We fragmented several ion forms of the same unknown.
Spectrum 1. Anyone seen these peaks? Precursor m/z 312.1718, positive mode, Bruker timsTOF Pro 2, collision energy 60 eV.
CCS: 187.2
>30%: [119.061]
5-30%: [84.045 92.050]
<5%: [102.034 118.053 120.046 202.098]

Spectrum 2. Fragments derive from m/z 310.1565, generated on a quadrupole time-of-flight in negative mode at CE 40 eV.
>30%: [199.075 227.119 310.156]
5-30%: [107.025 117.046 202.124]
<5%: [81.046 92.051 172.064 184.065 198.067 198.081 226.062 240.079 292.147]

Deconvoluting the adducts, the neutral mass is 311.1645 from 312.1718 as [M+H]+; 311.1638 from 310.1565 as [M-H]-.
Formula: C18H21N3O2
Fragments: from the [M-H]- precursor, 202.124 C13H16NO-, 184.065 C11H8N2O-, 172.064 C10H8N2O-, 107.025 C5H3N2O-
Smiles: N(C(=O)CC1CCCC1)c1ccc(-c2nc(C)cc(=O)[nH]2)cc1
Name: 2-cyclopentyl-N-[4-(4-methyl-6-oxo-1,6-dihydropyrimidin-2-yl)phenyl]acetamide
